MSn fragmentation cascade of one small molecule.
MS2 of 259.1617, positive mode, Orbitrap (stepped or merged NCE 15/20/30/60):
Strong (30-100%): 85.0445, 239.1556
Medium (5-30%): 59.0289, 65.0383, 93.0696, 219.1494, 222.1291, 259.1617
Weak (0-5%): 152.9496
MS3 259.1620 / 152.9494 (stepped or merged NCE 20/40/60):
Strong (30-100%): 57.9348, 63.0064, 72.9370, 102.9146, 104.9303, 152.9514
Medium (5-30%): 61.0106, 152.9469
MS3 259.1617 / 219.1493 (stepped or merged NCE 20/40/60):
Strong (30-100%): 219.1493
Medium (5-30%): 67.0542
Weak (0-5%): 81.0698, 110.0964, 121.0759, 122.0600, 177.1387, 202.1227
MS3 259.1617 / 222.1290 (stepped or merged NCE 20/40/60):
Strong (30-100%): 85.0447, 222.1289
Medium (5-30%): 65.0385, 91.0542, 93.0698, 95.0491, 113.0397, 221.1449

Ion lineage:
C13H21F2N2O+, minus F2H2 gives C13H19N2O+
C13H21F2N2O+, minus FH4N gives C13H17FNO+
1. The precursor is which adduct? [M+H]+
2. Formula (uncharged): C13H20F2N2O
3. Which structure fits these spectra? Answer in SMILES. CC(F)(F)C1(C(=O)N2CC3CCCC3(N)C2)CC1
